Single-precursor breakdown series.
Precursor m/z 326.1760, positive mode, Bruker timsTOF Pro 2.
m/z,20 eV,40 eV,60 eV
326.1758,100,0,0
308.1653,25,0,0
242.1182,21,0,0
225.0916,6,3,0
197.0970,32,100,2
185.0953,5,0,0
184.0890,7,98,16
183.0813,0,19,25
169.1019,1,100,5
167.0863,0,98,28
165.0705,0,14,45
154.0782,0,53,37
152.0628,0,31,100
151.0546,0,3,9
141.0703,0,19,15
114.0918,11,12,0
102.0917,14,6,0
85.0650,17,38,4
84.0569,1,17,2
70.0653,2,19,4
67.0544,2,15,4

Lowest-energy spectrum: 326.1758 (C20H24NO3+) on top. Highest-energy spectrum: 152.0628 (C12H8+) on top.
- Name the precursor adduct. [M+H]+
- Peak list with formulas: 308.1653 C20H22NO2+; 242.1182 C15H16NO2+; 197.0970 C14H13O+; 184.0890 C13H12O+; 183.0813 C13H11O+; 169.1019 C13H13+; 167.0863 C13H11+; 165.0705 C13H9+
- Empirical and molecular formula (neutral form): C20H23NO3
- Can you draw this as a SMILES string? Cc1ccc(-c2ccc(OCC(=O)NCC3CCCO3)cc2)cc1
